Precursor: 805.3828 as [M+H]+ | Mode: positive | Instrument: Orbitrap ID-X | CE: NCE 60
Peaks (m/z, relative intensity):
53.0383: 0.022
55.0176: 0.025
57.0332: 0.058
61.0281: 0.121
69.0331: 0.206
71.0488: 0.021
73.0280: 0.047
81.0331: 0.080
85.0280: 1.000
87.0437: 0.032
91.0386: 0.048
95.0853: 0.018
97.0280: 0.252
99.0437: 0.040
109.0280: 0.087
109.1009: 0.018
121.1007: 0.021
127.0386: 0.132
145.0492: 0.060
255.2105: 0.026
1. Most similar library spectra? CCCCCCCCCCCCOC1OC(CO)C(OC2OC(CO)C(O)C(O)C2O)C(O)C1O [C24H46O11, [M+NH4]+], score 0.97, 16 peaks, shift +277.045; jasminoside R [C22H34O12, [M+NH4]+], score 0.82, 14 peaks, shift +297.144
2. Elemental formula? C38H60O18
3. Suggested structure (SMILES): C12CCC34CC(=C)C(OC5OC(CO)C(O)C(OC6OC(CO)C(O)C(O)C6O)C5OC5OC(CO)C(O)C(O)C5O)(CCC3C1(C)CCCC2(C)C(=O)O)C4
4. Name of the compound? Rebaudioside B
